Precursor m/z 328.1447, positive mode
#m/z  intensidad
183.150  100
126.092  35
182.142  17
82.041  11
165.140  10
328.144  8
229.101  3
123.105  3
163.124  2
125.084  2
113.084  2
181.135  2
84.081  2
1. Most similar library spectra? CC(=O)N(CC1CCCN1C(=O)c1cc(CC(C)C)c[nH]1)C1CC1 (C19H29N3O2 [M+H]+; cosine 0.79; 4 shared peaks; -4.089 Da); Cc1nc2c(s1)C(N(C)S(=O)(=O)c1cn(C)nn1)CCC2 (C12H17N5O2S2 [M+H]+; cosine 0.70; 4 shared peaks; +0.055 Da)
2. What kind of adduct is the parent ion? [M+H]+
3. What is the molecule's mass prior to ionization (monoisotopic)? 327.1365
4. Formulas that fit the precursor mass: C10H22FN5O4S (-0.7 ppm), C14H27Cl2NO3 (+1.9 ppm), C13H21N5O3S (+2.8 ppm), C13H24ClF2N3S (+8.2 ppm); 41 CHNOPSFCl formulas within 10 ppm
5. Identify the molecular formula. C13H21N5O3S
6. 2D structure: CC(=O)N(CC1CCCN1S(=O)(=O)c1cnnn1C)C1CC1
7. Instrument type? Bruker timsTOF Pro 2
8. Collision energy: 20 eV
9. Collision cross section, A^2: 168.8
